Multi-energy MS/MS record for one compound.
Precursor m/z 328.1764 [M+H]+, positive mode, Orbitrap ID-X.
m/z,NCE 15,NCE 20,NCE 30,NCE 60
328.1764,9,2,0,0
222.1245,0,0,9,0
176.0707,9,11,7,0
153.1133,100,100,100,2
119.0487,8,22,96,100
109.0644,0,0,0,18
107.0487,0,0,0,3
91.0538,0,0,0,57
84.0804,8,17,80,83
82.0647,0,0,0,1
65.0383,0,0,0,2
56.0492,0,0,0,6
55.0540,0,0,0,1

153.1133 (C7H13N4+) rules the low-energy spectrum, and 119.0487 (C8H7O+) rules the high-energy one.
formula: C17H21N5O2
smiles: Cc1ccccc1C(=O)NCC(=O)N1CCCC(n2cncn2)C1
